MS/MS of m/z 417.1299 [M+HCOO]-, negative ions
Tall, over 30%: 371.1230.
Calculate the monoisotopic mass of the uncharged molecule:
372.1322
Molecular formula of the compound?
C15H16F4N6O
Putative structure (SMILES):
Cc1nc(N(C)CC2CN(c3cc(C(F)(F)F)ncn3)C2)[nH]c(=O)c1F
Instrument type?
Orbitrap ID-X
Energy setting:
NCE 15%
